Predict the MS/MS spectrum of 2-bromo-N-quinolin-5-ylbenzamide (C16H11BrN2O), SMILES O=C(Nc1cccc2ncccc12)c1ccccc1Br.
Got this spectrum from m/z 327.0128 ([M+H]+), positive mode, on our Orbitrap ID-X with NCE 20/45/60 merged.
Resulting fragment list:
strong (>30%): 146.0601 182.9445 [C7H4BrO+] 327.0126 [C16H12BrN2O+]
medium (5-30%): 94.0415 144.0684 [C9H8N2+]
weak (<5%): 117.0576 118.0654 145.0763 [C9H9N2+] 171.0557 [C10H7N2O+]
